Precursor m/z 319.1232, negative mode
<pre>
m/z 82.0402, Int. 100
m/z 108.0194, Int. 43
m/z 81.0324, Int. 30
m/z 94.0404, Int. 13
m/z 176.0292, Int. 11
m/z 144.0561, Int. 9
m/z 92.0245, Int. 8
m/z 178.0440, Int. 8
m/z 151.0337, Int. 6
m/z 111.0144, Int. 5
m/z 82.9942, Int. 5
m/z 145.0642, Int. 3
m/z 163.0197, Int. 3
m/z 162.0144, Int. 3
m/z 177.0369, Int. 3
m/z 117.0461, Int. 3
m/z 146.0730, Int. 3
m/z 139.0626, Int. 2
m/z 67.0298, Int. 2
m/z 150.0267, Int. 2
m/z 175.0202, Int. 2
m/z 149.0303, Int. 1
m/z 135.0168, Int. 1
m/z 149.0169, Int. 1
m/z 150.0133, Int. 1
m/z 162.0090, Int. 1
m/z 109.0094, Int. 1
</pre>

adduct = [M-H]-
formula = C15H20N4O2S
precursor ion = C15H19N4O2S-
smiles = CCC(C)C(=O)NCC(=O)Nc1ccnn1Cc1ccsc1
instrument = Bruker timsTOF Pro 2
collision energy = 60 eV
ccs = 192.6
